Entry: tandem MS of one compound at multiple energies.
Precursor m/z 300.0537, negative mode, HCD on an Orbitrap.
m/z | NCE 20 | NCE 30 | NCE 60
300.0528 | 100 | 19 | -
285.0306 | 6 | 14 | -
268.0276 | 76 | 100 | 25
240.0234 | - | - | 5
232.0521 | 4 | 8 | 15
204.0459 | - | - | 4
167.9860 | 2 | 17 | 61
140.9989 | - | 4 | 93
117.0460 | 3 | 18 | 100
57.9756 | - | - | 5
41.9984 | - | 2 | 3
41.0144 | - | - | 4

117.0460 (C7H5N2-) becomes the base peak at high energy, while 300.0528 (C15H11ClN3O2-) holds that role at low energy.
Ion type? [M-H]-
Identify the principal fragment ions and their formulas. 285.0306 C14H8ClN3O2-; 268.0276 C14H7ClN3O-; 232.0521 C14H6N3O-; 167.9860 C7H3ClNO2-; 117.0460 C7H5N2-
Which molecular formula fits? C15H12ClN3O2
Suggested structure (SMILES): COc1ccc(Cl)cc1NC(=O)c1n[nH]c2ccccc12
Exam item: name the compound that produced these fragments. N-(5-chloro-2-methoxyphenyl)-1H-indazole-3-carboxamide
